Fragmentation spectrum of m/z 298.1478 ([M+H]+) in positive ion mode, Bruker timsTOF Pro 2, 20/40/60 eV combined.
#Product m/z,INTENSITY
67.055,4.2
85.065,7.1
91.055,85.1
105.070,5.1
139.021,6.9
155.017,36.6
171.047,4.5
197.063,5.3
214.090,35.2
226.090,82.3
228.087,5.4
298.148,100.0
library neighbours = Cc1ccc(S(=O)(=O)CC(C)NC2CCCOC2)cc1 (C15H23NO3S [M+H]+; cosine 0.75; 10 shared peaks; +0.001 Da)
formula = C15H23NO3S
smiles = Cc1ccc(S(=O)(=O)CC(C)NC2CCOCC2)cc1
